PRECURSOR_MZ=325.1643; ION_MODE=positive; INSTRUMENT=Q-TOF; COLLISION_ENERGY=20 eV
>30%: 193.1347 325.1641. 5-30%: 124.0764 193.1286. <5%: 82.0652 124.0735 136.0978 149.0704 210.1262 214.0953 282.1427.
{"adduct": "[M+Na]+", "candidate_formulas": "C9H22N10S (+0.4 ppm), C16H22N4O2 (+2.7 ppm), C16H30OS2 (+4.2 ppm), C11H22F4N4O (+7.0 ppm); 16 CHNOPSFCl formulas within 10 ppm", "formula": "C16H22N4O2", "fragments": "193.1347 C11H17N2O+, 136.0978 C6H13N2Na+, 124.0764 C7H10NO+, 82.0652 C5H8N+", "smiles": "CC(C)c1cnc(CN2CCCC2c2noc(C3CC3)n2)o1", "name": "5-cyclopropyl-3-(1-{[5-(propan-2-yl)-1,3-oxazol-2-yl]methyl}pyrrolidin-2-yl)-1,2,4-oxadiazole"}
